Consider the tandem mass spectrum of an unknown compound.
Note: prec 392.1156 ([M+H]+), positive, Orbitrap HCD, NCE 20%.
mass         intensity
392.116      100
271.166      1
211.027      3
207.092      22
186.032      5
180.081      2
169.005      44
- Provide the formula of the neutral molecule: C22H18ClN3O2
- Putative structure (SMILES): COc1ccc(Cl)cc1C(=O)NN=Cc1ccc2c(c1)c1ccccc1n2C
